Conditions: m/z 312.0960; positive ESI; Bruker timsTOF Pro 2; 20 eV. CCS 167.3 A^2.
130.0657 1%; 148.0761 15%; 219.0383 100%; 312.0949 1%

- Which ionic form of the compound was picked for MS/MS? [M+H]+
- exact_mass_neutral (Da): 311.0882
- Proposed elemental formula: C14H12F3N3O2
- SMILES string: c1(=O)ccc(C(F)(F)F)nn1CCC(=O)Nc1ccccc1
- Identified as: 3-[6-oxo-3-(trifluoromethyl)-1,6-dihydropyridazin-1-yl]-N-phenylpropanamide
